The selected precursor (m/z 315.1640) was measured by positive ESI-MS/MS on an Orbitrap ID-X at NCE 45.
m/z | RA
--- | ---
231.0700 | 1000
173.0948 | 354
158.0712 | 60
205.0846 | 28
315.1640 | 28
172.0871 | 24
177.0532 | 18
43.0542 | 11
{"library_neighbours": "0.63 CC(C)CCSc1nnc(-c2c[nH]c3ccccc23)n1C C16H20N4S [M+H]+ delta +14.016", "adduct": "[M+H]+", "formula": "C17H22N4S", "precursor_ion": "C17H23N4S+", "fragments": "231.0700 C11H11N4S+", "smiles": "CCCCCCSc1nnc2c(n1)[nH]c1ccc(CC)cc12"}
